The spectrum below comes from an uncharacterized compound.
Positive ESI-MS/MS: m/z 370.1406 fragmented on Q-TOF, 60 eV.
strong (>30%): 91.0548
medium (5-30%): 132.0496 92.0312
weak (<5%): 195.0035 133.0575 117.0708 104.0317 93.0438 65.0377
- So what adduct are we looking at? [M+H]+
- neutral_monoisotopic_mass: 369.1323
- Calculated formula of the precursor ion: C17H22F2N3O2S+
- Dominant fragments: 195.0035 C5H5F2N2O2S+, 133.0575 C5H7F2N2+, 132.0496 C5H10NOS+
- Identify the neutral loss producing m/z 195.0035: C12H17N
- Which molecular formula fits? C17H21F2N3O2S
- RDBE: 8
- Functional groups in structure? sulfonamide, benzene ring, pyrazole
- Translate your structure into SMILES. CC(C1CC1)N(Cc1ccccc1)S(=O)(=O)c1cnn(CC(F)F)c1
